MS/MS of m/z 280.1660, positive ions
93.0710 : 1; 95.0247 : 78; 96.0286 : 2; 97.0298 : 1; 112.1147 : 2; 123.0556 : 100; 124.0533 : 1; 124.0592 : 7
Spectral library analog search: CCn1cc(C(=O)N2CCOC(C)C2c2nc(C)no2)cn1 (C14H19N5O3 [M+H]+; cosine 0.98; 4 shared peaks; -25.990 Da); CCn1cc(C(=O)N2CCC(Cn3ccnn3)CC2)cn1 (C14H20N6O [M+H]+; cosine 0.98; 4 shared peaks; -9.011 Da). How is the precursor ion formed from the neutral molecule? [M+H]+. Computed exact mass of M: 279.1583. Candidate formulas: C14H21N3O3 (+1.5 ppm), C9H22ClN7O (+4.6 ppm), C13H26ClNO3 (-5.0 ppm), C8H22N7O2P (+5.2 ppm), C12H18FN7 (-7.3 ppm); 10 CHNOPSFCl formulas within 10 ppm. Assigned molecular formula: C14H21N3O3. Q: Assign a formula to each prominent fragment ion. 123.0556 C6H7N2O+; 95.0247 C4H3N2O+. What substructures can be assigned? carboxylic acid, amide, pyrazole. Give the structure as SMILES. CCn1cc(C(=O)N(CC(=O)O)C2CCCCC2)cn1. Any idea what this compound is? 2-[N-cyclohexyl-1-(1-ethyl-1H-pyrazol-4-yl)formamido]acetic acid. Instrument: Bruker timsTOF Pro 2. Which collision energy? 40 eV. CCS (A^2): 165.2.
